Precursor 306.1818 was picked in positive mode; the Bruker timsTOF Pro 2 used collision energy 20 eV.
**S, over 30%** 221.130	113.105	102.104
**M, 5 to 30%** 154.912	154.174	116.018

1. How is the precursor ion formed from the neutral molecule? [M+H]+
2. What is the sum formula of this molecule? C16H23N3O3
3. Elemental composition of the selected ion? C16H24N3O3+
4. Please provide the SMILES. Cc1occc1C(=O)N1CCN(C(C)C(=O)NC2CC2)CC1
